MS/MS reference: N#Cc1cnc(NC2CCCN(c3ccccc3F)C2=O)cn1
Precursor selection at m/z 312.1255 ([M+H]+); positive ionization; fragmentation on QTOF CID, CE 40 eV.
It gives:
- W (<5%): 145.0514 [C7H5N4+]; 173.0462 [C8H5N4O+]; 104.0248 [C5H2N3+]; 131.0361; 174.0770 [C8H8N5+]; 158.0590 [C10H8NO+]; 162.0720 [C10H9FN+]; 192.0821 [C11H11FNO+]
- M (5-30%): 122.0405 [C7H5FN+]; 173.0825 [C9H9N4+]; 201.0775 [C10H9N4O+]
- S (>30%): 164.0875 [C10H11FN+]
CCS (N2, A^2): 175.3
